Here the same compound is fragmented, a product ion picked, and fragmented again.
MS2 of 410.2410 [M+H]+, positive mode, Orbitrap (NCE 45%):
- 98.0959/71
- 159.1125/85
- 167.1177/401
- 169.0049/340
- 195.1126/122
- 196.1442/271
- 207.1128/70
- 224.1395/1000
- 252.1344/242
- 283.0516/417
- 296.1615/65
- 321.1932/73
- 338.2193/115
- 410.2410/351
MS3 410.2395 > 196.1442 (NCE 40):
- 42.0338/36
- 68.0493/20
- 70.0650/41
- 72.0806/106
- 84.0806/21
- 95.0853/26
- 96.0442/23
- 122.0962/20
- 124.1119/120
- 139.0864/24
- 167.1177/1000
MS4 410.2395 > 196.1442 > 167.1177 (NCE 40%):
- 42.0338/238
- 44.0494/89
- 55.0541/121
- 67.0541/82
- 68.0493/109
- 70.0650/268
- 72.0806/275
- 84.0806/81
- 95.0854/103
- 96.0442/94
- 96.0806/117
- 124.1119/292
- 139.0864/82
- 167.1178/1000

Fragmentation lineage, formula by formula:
C19H32N5O5+ -(C9H14N2O4)-> C10H18N3O+ -(CH3N)-> C9H15N2O+
Formula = C19H31N5O5
Smiles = CCCN1CCC2(CC1)NC(=O)N(CC(=O)N1CCN(C(=O)OCC)CC1)C2=O
